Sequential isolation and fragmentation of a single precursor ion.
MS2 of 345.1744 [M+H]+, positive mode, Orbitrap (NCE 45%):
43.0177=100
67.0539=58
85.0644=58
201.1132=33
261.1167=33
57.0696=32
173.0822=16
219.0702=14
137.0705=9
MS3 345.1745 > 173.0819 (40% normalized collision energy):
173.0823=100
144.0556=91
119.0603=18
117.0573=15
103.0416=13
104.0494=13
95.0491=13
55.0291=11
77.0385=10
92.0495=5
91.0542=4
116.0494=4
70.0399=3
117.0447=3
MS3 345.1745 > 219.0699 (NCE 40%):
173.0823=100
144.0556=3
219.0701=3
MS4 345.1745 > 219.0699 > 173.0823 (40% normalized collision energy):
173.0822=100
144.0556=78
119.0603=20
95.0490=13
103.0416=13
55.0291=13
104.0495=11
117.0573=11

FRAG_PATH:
C18H25N4OS+ -(C9H16OS)-> C9H9N4+
C18H25N4OS+ -(C8H14O)-> C10H11N4S+ -(CH2S)-> C9H9N4+
Q: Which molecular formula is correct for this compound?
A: C18H24N4OS
Q: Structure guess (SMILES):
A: CC1CN(c2nnc(-c3ccccc3)n2CC2CCCO2)CCS1
